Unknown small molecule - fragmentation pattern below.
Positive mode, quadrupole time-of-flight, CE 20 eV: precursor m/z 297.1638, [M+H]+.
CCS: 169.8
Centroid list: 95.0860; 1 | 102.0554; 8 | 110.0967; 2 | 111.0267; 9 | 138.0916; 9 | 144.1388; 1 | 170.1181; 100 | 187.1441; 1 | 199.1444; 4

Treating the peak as [M+H]+ leaves a neutral of 297.1638 - 1.0073 = 296.1565 Da.
Candidate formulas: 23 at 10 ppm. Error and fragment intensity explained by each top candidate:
C15H24N2O2S +2.3 ppm, 100%
C12H22F2N2O4 +5.9 ppm, 87%
C8H21FN8OS +7.5 ppm, 94%
C15H21FN2O3 +9.8 ppm, 93%
Highest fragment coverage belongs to C15H24N2O2S, which deviates by +2.3 ppm and has RDBE 5.
The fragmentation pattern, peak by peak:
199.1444 C10H19N2O2+, loss of C5H6S
170.1181 C9H16NO2+, loss of C6H9NS
138.0916 C8H12NO+, loss of C7H13NOS
111.0267 C6H7S+, loss of C9H18N2O2
Give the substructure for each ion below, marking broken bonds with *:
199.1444 *CNC(=O)N1CCCC(COC)CC1
170.1181 *C(=O)N1CCCC(COC)CC1
138.0916 *CC1CCCN(C(*)=O)CC1
111.0267 *Cc1ccc(C)s1
Output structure C1CCN(C(=O)NCc2ccc(C)s2)CCC1COC, formula C15H24N2O2S.
